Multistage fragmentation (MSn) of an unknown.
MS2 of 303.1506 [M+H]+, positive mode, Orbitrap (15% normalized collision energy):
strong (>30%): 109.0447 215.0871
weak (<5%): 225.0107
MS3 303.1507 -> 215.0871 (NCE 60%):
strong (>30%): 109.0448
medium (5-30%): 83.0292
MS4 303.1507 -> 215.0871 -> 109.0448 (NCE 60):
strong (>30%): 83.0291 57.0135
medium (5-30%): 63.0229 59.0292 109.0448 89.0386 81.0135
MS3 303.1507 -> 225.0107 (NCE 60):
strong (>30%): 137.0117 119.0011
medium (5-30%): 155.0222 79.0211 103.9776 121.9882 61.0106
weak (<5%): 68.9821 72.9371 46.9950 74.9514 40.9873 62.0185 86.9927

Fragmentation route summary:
C17H20FN2O2+ -(C3H8N2O)-> C14H12FO+ -(C7H6O)-> C7H6F+
Formula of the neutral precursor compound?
C17H19FN2O2
Predicted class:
Amino acids, peptides, and analogues
Annotated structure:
CC(NCc1ccc(OCc2ccccc2F)cc1)C(N)=O
Which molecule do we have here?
Priralfinamide
